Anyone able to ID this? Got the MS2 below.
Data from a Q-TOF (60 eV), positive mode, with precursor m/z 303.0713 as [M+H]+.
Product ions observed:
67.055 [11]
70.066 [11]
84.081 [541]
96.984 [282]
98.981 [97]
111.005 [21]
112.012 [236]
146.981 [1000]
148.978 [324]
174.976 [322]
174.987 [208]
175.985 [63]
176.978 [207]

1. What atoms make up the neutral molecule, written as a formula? C13H13ClF2N2O2
2. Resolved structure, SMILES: O=C(NC1CCCCNC1=O)c1cc(F)c(F)cc1Cl
